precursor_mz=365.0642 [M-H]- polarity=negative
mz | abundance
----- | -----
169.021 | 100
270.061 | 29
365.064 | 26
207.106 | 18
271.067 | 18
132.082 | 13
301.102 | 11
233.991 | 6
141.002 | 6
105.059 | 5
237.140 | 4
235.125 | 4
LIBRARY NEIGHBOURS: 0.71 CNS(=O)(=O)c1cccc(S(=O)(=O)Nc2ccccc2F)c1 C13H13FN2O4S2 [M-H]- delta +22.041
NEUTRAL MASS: 366.0708
CANDIDATE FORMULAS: C9H20Cl2N4O7 (+1.6 ppm), C16H18N2O4S2 (+1.9 ppm), C12H14F3N4O4P (+2.7 ppm), C12H20ClN4O3PS (+8.9 ppm), C18H12FN4O2P (+9.0 ppm); 163 CHNOPSFCl formulas within 10 ppm
FORMULA: C16H18N2O4S2
GROUPS: aniline nitrogen, sulfonamide, benzene ring
SMILES: CNS(=O)(=O)c1cccc(S(=O)(=O)Nc2ccc3c(c2)CCC3)c1
INSTRUMENT: Bruker timsTOF Pro 2
COLLISION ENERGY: 40 eV
CCS: 177.1
